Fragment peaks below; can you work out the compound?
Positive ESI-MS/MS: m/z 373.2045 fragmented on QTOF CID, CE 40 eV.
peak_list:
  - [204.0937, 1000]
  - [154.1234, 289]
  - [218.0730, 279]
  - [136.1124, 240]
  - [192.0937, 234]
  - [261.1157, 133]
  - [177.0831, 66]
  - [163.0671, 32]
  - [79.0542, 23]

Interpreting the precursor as [M+H]+ gives M = 373.2045 - 1.0073, i.e. 372.1972 Da.
formula_candidates=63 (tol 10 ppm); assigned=C20H25FN4O2; error=+2.9 ppm; rdbe=10
Product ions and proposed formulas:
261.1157 C13H14FN4O+, loss of C7H12O
218.0730 C11H9FN3O+, loss of C9H17NO
204.0937 C11H11FN3+, loss of C9H15NO2
192.0937 C10H11FN3+, loss of C10H15NO2
177.0831 C10H10FN2+, loss of C10H16N2O2
163.0671 C9H8FN2+, loss of C11H18N2O2
154.1234 C9H16NO+, loss of C11H10FN3O
136.1124 C9H14N+, loss of C11H12FN3O2
The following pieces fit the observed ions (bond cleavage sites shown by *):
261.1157 *CN(*)CC(=O)Nc1cc(C)nn1-c1ccc(F)cc1
218.0730 *C(=O)Nc1cc(C)nn1-c1ccc(F)cc1
192.0937 *Nc1cc(C)nn1-c1ccc(F)cc1
177.0831 *c1cc(C)nn1-c1ccc(F)cc1
Pretty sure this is N-[1-(4-fluorophenyl)-3-methyl-1H-pyrazol-5-yl]-2-{4-hydroxy-1-azaspiro[4.4]nonan-1-yl}acetamide, C20H25FN4O2, SMILES Cc1cc(NC(=O)CN2CCC(O)C23CCCC3)n(-c2ccc(F)cc2)n1.
